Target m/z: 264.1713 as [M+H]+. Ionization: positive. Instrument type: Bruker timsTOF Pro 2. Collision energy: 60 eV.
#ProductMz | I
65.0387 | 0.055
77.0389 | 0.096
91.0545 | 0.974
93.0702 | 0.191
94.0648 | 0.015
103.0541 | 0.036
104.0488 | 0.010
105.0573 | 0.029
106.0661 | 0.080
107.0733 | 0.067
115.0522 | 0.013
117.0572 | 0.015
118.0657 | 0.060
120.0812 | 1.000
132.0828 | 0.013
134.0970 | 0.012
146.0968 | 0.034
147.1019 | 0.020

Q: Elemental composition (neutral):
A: C14H21N3O2
Q: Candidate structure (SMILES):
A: CNC(=O)NC(=O)CN(c1ccccc1C)C(C)C
